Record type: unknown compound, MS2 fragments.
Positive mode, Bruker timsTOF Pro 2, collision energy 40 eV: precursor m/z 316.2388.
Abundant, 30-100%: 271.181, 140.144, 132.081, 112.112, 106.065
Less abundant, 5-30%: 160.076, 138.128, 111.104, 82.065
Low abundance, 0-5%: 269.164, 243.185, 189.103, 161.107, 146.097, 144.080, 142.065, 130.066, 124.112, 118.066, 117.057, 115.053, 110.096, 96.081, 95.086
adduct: [M+H]+
fragments: 271.181 C17H23N2O+; 140.144 C9H18N+; 132.081 C9H10N+; 112.112 C7H14N+; 106.065 C7H8N+
neutral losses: C2H7N (dimethylamine or ethylamine) to 271.181
formula: C19H29N3O
rdbe: 7
smiles: CN(C)CCC1CCN(C2CCc3ccccc3NC2=O)CC1
